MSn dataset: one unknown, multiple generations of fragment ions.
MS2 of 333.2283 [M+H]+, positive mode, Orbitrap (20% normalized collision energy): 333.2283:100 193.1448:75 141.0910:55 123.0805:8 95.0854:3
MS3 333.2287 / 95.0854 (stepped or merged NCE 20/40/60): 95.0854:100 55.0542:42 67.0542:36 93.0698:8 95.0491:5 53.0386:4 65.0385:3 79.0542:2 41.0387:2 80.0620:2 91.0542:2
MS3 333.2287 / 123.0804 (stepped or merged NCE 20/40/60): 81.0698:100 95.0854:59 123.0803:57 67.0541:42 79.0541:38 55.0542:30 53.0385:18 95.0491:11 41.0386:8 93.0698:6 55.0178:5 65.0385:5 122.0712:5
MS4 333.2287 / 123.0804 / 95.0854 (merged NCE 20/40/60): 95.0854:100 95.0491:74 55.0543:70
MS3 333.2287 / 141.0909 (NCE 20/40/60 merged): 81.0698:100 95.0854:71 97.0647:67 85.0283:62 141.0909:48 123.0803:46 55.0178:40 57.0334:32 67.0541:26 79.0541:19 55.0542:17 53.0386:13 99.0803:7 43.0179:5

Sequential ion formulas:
C18H29N4O2+, minus C11H18N4O2 gives C7H11+
C18H29N4O2+, minus C10H18N4O gives C8H11O+, minus CO gives C7H11+
C18H29N4O2+, minus C10H16N4 gives C8H13O2+
Chemical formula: C18H28N4O2. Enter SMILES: n1[nH]c(C2CC2)cc1N1CCN(C(=O)CCC2CCCCO2)CC1.
